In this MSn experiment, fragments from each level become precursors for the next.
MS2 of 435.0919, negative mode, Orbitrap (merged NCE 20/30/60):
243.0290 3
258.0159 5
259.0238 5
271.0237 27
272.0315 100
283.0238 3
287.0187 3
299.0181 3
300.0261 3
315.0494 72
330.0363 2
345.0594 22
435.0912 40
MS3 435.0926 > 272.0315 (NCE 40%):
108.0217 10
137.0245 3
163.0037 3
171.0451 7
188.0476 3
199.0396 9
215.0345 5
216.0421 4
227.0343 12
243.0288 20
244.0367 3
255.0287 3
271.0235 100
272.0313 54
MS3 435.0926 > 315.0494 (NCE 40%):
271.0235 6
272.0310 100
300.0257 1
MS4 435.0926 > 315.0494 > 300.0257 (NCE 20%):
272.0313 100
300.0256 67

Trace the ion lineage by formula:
C20H19O11- -(C6H11O5)-> C14H8O6-
C20H19O11- -(C4H8O4)-> C16H11O7- -(CH3)-> C15H8O7-
Adduct	[M-H]-
Formula	C20H20O11
Smiles	COc1c(O)ccc2c(=O)c3c(O)c(C4OC(CO)C(O)C(O)C4O)c(O)cc3oc12
Name	Irisxanthone
